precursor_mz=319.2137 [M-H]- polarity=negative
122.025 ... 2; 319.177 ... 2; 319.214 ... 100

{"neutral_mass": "320.2212", "candidate_formulas": "C17H28N4O2 (-0.8 ppm), C12H29ClN8 (+1.9 ppm), C10H28N10S (-2.9 ppm), C14H29FN4O3 (-4.3 ppm); 7 CHNOPSFCl formulas within 5 ppm", "formula": "C17H28N4O2", "precursor_ion": "C17H27N4O2-", "smiles": "CN1CC(C(=O)Nc2cc(C(C)(C)C)nn2C(C)(C)C)CC1=O", "instrument": "Orbitrap ID-X", "collision_energy": "NCE 20%"}
